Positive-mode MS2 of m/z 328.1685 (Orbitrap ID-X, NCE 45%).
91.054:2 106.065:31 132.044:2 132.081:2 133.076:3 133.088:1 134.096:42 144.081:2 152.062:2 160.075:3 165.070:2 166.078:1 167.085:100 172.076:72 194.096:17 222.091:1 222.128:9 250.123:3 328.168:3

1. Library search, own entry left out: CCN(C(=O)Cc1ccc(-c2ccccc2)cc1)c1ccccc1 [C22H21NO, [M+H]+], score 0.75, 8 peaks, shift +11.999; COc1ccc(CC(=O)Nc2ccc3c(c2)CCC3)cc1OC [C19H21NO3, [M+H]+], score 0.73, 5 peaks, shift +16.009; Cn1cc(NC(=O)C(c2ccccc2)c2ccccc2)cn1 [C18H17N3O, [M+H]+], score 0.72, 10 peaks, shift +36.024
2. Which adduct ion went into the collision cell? [M+H]+
3. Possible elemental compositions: C15H25N3O3S (-1.3 ppm), C15H22F5NO (-2.8 ppm), C23H21NO (-3.3 ppm), C16H26NO4P (+3.9 ppm), C15H28ClF2NS (+4.0 ppm); 17 CHNOPSFCl formulas within 5 ppm
4. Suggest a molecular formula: C23H21NO
5. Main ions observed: 222.128 C16H16N+; 194.096 C14H12N+; 172.076 C11H10NO+; 167.085 C13H11+; 134.096 C9H12N+; 106.065 C7H8N+
6. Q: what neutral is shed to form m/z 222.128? C7H6O
7. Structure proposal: O=C(C(c1ccccc1)c1ccccc1)N1CCCc2ccccc21
